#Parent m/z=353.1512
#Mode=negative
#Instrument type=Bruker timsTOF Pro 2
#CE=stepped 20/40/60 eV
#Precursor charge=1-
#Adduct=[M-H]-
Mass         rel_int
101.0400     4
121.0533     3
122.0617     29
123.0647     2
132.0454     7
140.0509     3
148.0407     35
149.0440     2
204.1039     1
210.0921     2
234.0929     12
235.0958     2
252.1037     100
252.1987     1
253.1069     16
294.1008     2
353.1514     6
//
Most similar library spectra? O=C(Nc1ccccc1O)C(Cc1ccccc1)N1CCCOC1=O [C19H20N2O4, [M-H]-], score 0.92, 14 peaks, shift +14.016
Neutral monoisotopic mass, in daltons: 354.1580
Molecular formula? C20H22N2O4
Compound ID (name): N-(2-hydroxy-5-methylphenyl)-2-(2-oxo-1,3-oxazinan-3-yl)-3-phenylpropanamide
Compound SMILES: Cc1ccc(O)c(NC(=O)C(Cc2ccccc2)N2CCCOC2=O)c1
